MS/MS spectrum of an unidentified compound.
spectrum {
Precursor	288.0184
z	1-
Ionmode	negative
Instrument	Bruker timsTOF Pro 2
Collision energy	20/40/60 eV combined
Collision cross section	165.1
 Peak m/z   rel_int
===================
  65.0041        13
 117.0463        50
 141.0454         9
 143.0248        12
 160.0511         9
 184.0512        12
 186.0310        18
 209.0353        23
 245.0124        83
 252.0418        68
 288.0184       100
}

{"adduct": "[M-H]-", "neutral_mass": "289.0254", "precursor_ion": "C13H7ClN3O3-", "fragments": "252.0418 C13H6N3O3-, 186.0310 C9H4N3O2-, 143.0248 C8H3N2O-, 117.0463 C7H5N2-, 65.0041 C4HO-", "neutral_losses": "ClH (hydrogen chloride) to 252.0418", "formula": "C13H8ClN3O3", "rdbe": "11", "groups": "amide, benzene ring, furan, aryl chloride", "smiles": "Clc1ccc(C(=O)Nc2cccc(-c3nnco3)c2)o1"}
